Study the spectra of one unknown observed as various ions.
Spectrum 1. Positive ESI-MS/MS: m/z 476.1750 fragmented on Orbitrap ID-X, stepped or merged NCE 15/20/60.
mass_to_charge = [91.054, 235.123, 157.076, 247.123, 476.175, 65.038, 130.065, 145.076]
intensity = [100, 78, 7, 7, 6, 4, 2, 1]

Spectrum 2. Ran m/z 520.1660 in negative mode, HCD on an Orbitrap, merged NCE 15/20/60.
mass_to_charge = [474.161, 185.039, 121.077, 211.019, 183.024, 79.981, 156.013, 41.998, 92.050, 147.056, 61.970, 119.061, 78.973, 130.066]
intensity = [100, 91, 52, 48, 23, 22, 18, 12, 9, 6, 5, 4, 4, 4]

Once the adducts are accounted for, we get 475.1677 from 476.1750 as [M+H]+, 475.1678 from 520.1660 as [M+HCOO]-.
Suggest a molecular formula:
C25H25N5O3S
Give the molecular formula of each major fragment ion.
from the [M+HCOO]- precursor, 474.161 C25H24N5O3S-, 211.019 C8H7N2O3S-, 185.039 C7H9N2O2S-, 183.024 C7H7N2O2S-, 121.077 C7H9N2-
Output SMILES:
c1ccccc1Cn1cc(CNC(=O)NCc2cccc(S(N)(=O)=O)c2)c(-c2ccccc2)n1
